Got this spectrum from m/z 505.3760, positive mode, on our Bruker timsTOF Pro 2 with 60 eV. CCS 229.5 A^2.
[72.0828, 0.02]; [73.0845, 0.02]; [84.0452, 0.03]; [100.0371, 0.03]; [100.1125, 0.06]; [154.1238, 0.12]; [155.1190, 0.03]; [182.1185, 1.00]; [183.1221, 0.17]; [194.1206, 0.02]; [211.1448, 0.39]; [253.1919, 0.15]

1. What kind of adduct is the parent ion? [2M+H]+
2. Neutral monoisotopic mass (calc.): 252.1838
3. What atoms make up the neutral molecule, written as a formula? C14H24N2O2
4. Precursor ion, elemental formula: C28H49N4O4+
5. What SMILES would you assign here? N1(C(=O)C2CC(=O)N(C(C)C)C2)CCC(C)(C)C1
